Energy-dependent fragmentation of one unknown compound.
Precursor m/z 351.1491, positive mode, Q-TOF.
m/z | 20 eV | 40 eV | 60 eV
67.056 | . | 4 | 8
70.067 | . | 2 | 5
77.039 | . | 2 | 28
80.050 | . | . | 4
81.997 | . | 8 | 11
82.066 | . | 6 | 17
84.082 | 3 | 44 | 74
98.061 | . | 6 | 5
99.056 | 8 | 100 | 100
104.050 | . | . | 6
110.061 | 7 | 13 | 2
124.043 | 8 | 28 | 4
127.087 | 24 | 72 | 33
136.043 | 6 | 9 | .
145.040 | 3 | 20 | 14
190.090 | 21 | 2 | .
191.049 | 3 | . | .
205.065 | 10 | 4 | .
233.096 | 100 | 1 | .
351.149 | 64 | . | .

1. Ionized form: [M+H]+
2. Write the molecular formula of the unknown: C16H22N4O3S
3. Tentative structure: CCCS(=O)(=O)NC1CCN(c2nc(-c3ccccc3)no2)CC1
4. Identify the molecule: N-[1-(3-phenyl-1,2,4-oxadiazol-5-yl)piperidin-4-yl]propane-1-sulfonamide
